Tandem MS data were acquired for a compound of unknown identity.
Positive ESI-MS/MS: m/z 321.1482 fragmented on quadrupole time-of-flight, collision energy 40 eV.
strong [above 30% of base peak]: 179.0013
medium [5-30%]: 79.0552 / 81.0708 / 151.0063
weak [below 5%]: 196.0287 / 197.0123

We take [M+H]+, so the intact neutral weighs 321.1482 - 1.0073 = 320.1409 Da.
Formula: C16H21ClN4O, +1.7 ppm, RDBE 8 (one of 43 candidates at 10 ppm).
How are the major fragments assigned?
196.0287 C8H7ClN3O+, loss of C8H15N
179.0013 C8H4ClN2O+, loss of C8H18N2
151.0063 C7H4ClN2+, loss of C9H18N2O
81.0708 C6H9+, loss of C10H13ClN4O
79.0552 C6H7+, loss of C10H15ClN4O
Explained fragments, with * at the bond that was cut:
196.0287 *NC(=O)c1ncc2cc(Cl)ccn12
179.0013 *C(=O)c1ncc2cc(Cl)ccn12
151.0063 *c1ncc2cc(Cl)ccn12
81.0708 *C1CCC(*)CC1
Formula C16H21ClN4O - structure CN(C)C1CCC(NC(=O)c2ncc3cc(Cl)ccn23)CC1.
